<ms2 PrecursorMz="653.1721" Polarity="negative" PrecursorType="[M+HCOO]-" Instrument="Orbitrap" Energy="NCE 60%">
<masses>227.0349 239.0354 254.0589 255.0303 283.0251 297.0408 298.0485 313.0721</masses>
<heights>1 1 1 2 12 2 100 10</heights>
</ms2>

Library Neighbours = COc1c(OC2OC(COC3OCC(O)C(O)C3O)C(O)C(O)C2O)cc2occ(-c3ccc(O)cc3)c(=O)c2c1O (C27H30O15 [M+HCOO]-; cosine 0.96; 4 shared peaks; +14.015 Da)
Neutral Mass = 608.1741
Formula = C28H32O15
Fragments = 313.0721 C17H13O6-, 298.0485 C16H10O6-
Smiles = c1(OC)ccc(-c2coc3cc(OC4OC(COC5OCC(O)C(O)C5O)C(O)C(O)C4O)c(OC)c(O)c3c2=O)cc1
Name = Kakkalide
Reported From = Pueraria montana
